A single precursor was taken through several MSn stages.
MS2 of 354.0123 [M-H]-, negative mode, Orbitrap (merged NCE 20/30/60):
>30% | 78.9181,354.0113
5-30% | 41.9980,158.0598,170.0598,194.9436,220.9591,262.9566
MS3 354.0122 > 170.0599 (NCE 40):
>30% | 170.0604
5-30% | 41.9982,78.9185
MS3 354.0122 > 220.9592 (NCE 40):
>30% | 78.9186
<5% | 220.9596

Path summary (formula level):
C18H13BrNO2- -(C7H5BrO)-> C11H8NO-
C18H13BrNO2- -(C8H7NO)-> C10H6BrO-
Q: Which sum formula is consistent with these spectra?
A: C18H14BrNO2
Q: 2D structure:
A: O=C(NCc1ccccc1)C1=Cc2cc(Br)ccc2OC=C1
